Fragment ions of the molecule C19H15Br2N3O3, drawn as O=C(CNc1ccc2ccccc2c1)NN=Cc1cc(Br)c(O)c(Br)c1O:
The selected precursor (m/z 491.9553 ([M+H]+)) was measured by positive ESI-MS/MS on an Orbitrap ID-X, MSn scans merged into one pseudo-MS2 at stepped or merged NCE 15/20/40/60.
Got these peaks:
102.046(5)|127.054(10) <C10H7+>|128.062(26) <C10H8+>|
129.070(25) <C10H9+>|145.065(17)|155.049(14)|
155.060(10)|156.081(97) <C11H10N+>|167.049(5) <C12H7O+>|
184.076(100) <C12H10NO+>|212.942(29) <C7H4BrNO2+>|308.887(23) <C7H7Br2N2O2+>
